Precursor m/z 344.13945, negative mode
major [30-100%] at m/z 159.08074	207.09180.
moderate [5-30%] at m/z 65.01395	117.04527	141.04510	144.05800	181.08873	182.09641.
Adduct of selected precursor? [M-H]-
Give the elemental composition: C21H19N3O2
Anyone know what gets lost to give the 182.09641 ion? C8H6N2O2
Calc. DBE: 14
Proposed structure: O=C(c1ccc(-c2ccccc2)cc1)N1CC(c2nc(C3CC3)no2)C1
Instrument: Orbitrap ID-X
Collision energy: 60% (normalized)
